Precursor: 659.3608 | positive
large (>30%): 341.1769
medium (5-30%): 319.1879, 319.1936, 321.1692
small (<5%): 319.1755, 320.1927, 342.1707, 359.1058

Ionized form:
[2M+Na]+
Molecular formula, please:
C17H23FN4O
Instrument:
Bruker timsTOF Pro 2
Collision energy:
20/40/60 eV combined
